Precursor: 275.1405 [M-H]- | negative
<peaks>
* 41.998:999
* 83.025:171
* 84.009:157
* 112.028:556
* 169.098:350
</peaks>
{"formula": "C15H20N2O3", "precursor_ion": "C15H19N2O3-", "fragments": "169.098 C8H13N2O2-, 112.028 C4H4N2O2-, 84.009 C3H2NO2-, 83.025 C3H3N2O-, 41.998 CNO-", "diagnostic_ions": "41.998 = cyanate", "groups": "lactam, phenol, benzene ring, piperazine", "smiles": "CC(C)CC1NC(=O)C(Cc2ccc(O)cc2)NC1=O", "name": "cyclo(L-Tyr-L-Leu)", "instrument": "Orbitrap ID-X", "collision_energy": "NCE 60"}
